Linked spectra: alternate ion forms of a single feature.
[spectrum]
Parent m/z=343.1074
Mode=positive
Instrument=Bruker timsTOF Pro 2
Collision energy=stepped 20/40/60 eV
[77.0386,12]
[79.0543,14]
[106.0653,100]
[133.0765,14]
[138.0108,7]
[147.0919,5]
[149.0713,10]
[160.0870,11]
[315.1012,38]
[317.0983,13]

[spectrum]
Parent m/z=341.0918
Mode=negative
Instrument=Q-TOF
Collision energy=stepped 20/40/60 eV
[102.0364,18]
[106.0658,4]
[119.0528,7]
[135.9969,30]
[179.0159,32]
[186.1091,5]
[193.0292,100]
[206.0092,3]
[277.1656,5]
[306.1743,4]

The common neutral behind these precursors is 342.1001 from 343.1074 as [M+H]+; 342.0991 from 341.0918 as [M-H]-.
formula	C16H15ClN6O
fragments	from the [M-H]- precursor, 193.0292 C8H6ClN4-, 179.0159 C7H4ClN4-, 106.0658 C7H8N-, 102.0364 C7H4N-
smiles	Cc1cccnc1CNC(=O)Cn1nnc(-c2ccc(Cl)cc2)n1
